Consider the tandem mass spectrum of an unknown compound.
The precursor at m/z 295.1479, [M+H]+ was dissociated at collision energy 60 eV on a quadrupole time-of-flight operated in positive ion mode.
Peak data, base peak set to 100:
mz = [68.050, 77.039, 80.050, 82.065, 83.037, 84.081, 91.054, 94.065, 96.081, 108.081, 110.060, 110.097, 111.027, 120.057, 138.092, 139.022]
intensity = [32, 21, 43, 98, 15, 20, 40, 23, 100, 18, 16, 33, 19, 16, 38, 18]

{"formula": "C15H22N2O2S", "smiles": "CSc1ccc(OCCN2CCC(C(N)=O)CC2)cc1"}
